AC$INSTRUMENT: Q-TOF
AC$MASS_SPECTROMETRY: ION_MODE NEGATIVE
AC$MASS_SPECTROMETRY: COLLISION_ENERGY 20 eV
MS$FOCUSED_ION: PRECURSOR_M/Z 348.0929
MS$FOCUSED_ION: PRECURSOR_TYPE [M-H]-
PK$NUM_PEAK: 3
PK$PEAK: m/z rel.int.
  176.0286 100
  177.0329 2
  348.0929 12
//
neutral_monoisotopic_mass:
349.0997
Elemental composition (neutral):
C18H15N5OS
Does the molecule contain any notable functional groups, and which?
amide, nitrile, thioether, benzene ring
Give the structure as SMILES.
C(CSc1nncn1-c1ccccc1)C(=O)Nc1ccccc1C#N
